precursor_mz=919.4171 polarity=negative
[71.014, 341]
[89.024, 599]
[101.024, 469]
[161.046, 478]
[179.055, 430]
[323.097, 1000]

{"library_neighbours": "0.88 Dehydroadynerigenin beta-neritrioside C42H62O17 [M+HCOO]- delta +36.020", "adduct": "[M+HCOO]-", "formula": "C42H66O19", "smiles": "COC1C(O)C(OC2CCC3(C)C(CCC4C3CCC35COC6(COC(=O)C6)C3CCC45O)C2)OC(C)C1OC1OC(CO)C(OC2OC(CO)C(O)C(O)C2O)C(O)C1O", "instrument": "Orbitrap ID-X", "collision_energy": "NCE 20%"}
